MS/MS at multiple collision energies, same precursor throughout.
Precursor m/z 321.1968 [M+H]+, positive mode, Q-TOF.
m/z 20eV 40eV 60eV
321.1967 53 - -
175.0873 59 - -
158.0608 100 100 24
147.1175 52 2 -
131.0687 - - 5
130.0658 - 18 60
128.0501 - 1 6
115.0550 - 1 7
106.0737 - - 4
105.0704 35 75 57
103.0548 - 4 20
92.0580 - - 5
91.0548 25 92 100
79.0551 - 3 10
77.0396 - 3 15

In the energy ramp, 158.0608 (C10H8NO+) starts as the base peak and 91.0548 (C7H7+) ends as it.
{"fragments": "175.0873 C10H11N2O+, 158.0608 C10H8NO+, 147.1175 C11H15+, 130.0658 C9H8N+, 105.0704 C8H9+, 103.0548 C8H7+, 91.0548 C7H7+, 77.0396 C6H5+", "formula": "C21H24N2O", "smiles": "CC(C)(C)C(NCc1cc2ccccc2[nH]c1=O)c1ccccc1"}
